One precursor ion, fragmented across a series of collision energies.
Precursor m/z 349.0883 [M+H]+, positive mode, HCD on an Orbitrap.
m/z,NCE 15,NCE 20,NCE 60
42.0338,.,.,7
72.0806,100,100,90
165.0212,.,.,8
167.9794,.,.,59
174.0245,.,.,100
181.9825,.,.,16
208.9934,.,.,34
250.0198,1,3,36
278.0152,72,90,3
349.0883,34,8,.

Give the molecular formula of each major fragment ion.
278.0152 C12H9ClN3OS+, 250.0198 C11H9ClN3S+, 72.0806 C4H10N+
Candidate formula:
C16H17ClN4OS
Structure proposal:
Cc1nc2sc(C(c3ccccc3Cl)N3CCCC3)c(O)n2n1
